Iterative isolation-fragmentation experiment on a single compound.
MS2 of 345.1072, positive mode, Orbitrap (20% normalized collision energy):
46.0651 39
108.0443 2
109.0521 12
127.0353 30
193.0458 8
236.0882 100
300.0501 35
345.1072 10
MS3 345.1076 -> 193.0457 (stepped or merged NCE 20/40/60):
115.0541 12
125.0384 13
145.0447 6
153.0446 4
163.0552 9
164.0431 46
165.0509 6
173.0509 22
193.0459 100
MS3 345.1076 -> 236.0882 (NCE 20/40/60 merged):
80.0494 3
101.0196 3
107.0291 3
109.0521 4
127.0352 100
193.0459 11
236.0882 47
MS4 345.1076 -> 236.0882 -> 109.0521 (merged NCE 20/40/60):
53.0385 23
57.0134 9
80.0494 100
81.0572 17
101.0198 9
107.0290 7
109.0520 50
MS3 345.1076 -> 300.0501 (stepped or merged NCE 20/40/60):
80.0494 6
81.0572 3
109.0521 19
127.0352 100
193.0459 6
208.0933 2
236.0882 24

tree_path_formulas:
C15H19F2N2O3S+ -(C2H7N)-> C13H12F2NO3S+
1. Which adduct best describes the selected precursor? [M+H]+
2. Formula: C15H18F2N2O3S
3. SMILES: CN(C)C(CNS(=O)(=O)Cc1cc(F)ccc1F)c1ccco1
